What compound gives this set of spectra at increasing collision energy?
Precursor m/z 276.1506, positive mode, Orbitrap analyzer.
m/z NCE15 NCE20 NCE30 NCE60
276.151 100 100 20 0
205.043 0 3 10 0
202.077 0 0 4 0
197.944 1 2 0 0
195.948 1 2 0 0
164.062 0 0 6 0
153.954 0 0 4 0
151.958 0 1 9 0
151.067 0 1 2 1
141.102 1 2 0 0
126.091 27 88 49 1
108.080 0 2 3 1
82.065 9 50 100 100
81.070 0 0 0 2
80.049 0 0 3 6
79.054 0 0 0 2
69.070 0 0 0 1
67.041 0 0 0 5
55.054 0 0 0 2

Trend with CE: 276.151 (C15H19FN3O+) dominant early, 82.065 (C5H8N+) dominant late.
Adduct: [M+H]+
Fragments: 82.065 C5H8N+
Formula: C15H18FN3O
Smiles: Cc1ccc(-c2noc(CCC3CCNC3)n2)cc1F
